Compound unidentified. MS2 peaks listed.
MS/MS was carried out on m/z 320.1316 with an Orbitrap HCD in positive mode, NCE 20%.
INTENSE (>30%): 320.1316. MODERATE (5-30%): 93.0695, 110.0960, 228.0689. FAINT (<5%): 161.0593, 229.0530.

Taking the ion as [M+H]+, the neutral mass is 320.1316 - 1.0073 = 319.1243 Da.
Exam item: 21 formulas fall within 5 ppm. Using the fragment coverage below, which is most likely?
C17H21NO3S +0.3 ppm, 97%
C15H15F2N5O -0.4 ppm, 97%
C17H19ClFN3 -2.6 ppm, 97%
C12H22ClN5OS +3.0 ppm, 97%
C12H16F3N5O2 -4.0 ppm, 100%
While C17H21NO3S and C12H16F3N5O2 explain an equal share of the peaks, the assignment goes to C17H21NO3S (+0.3 ppm, RDBE 8).
Fragment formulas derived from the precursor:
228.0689 C10H14NO3S+, loss of C7H8
110.0960 C7H12N+, loss of C10H10O3S
93.0695 C7H9+, loss of C10H13NO3S
Suggested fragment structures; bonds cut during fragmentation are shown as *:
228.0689 *N(*)C(=O)CCc1ccc(S(C)(=O)=O)cc1
110.0960 *N1C2C=CCC1CC2
93.0695 *C1C=CCC(*)CC1
Formula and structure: C17H21NO3S; C1CC2C=CCC1N2C(=O)CCc1ccc(S(C)(=O)=O)cc1
